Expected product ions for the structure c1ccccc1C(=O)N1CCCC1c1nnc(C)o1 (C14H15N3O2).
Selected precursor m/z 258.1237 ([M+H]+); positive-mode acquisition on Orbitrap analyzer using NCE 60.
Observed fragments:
53.039 (3, C4H5+), 77.039 (12, C6H5+), 95.049 (47), 105.034 (100, C7H5O+)
